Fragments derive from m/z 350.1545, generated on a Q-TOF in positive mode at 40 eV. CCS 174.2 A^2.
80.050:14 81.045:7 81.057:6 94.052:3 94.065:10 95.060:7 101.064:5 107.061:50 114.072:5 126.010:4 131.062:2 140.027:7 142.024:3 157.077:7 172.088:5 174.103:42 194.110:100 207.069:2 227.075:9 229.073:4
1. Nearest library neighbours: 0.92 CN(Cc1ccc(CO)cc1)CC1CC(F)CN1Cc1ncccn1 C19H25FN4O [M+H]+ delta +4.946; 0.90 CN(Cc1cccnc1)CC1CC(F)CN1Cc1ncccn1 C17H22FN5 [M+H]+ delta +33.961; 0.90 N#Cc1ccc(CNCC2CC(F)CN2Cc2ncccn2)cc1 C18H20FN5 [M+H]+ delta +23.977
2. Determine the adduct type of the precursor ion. [M+H]+
3. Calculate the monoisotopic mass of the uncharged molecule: 349.1470
4. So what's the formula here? C17H21ClFN5
5. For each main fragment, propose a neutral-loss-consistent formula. 227.075 C11H13ClFN2+, 194.110 C10H13FN3+, 174.103 C10H12N3+, 140.027 C7H7ClN+, 107.061 C6H7N2+, 94.065 C6H8N+, 81.045 C4H5N2+, 80.050 C5H6N+
6. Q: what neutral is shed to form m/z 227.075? C6H9N3
7. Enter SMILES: CN(Cc1ccc(Cl)cn1)CC1CC(F)CN1Cc1ncccn1
